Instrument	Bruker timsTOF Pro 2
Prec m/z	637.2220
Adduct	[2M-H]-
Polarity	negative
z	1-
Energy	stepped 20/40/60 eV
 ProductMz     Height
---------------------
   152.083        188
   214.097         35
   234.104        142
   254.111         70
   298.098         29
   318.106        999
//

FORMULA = C13H16F3N3O3
SMILES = C(F)(F)(F)C1CN(C(=O)c2cc(C(C)C)[nH]n2)CC1C(=O)O
NAME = (3S,4S)-1-[5-(propan-2-yl)-1H-pyrazole-3-carbonyl]-4-(trifluoromethyl)pyrrolidine-3-carboxylic acid
